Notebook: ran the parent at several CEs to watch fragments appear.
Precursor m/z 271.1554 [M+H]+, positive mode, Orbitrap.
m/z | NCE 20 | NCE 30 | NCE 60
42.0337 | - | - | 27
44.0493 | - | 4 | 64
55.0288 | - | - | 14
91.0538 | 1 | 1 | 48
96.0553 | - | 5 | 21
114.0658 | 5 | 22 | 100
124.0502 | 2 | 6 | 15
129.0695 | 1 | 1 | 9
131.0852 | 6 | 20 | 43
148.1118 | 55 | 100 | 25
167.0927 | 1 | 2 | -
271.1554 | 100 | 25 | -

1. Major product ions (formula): 148.1118 C10H14N+; 131.0852 C10H11+; 124.0502 C5H6N3O+; 96.0553 C4H6N3+; 91.0538 C7H7+; 44.0493 C2H6N+; 42.0337 C2H4N+
2. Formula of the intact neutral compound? C15H18N4O
3. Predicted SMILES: Cc1nc(CC(=O)N2Cc3ccccc3CC2C)n[nH]1
